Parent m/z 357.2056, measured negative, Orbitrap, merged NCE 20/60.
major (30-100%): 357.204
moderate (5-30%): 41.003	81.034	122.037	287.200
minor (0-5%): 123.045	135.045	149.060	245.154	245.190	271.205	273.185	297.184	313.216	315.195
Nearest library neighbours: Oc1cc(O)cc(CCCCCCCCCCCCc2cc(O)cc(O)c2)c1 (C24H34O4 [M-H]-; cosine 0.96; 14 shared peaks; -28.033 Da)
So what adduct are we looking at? [M-H]-
Mass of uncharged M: 358.2144
Which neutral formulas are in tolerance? C20H29F3O2 (+2.5 ppm), C10H31ClN10S (-3.8 ppm), C22H30O4 (-4.3 ppm), C18H34N2OS2 (+4.5 ppm); 18 CHNOPSFCl formulas within 5 ppm
Elemental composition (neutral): C22H30O4
Peak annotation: 135.045 C8H7O2-, 122.037 C7H6O2-, 81.034 C5H5O-
What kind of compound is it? Benzenoids > Phenols > Benzenediols
Proposed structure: Oc1cc(O)cc(CCCCCCCCCCc2cc(O)cc(O)c2)c1
